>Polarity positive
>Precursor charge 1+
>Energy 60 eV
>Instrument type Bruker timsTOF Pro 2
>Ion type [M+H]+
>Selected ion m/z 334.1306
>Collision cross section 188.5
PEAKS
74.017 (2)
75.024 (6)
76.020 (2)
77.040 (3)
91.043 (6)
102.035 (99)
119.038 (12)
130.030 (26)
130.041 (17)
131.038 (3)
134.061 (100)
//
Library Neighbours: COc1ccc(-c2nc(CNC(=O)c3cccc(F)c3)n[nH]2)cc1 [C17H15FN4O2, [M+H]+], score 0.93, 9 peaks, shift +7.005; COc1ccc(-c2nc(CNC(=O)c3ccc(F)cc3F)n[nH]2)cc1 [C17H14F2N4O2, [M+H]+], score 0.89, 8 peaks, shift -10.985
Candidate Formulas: C11H21F2NO8 (-0.6 ppm), C18H15N5O2 (+2.2 ppm), C16H20N3O3P (-2.7 ppm), C13H21FN3O4P (-6.1 ppm); 56 CHNOPSFCl formulas within 10 ppm
Formula: C18H15N5O2
Precursor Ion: C18H16N5O2+
Fragments: 134.061 C8H8NO+; 130.041 C7H4N3+; 130.030 C8H4NO+; 102.035 C7H4N+; 91.043 C6H5N+; 75.024 C6H3+
Rdbe: 14
Smiles: COc1ccc(-c2nc(CNC(=O)c3ccc(C#N)cc3)n[nH]2)cc1
